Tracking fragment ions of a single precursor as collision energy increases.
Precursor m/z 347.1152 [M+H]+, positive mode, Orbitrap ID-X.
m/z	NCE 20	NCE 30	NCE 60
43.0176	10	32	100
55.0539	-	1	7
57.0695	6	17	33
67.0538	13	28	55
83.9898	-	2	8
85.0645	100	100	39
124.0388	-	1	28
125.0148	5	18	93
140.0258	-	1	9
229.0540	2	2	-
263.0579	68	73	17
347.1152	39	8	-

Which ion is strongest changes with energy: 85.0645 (C5H9O+) at the low end, 43.0176 (C2H3O+) at the high end.
{"fragments": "263.0579 C13H12ClN2O2+, 125.0148 C7H6Cl+, 124.0388 C6H6NO2+, 85.0645 C5H9O+, 67.0538 C5H7+, 57.0695 C4H9+, 43.0176 C2H3O+", "formula": "C18H19ClN2O3", "smiles": "O=C(NCc1ccc(Cl)cc1)c1ccc(OCC2CCCO2)nc1"}
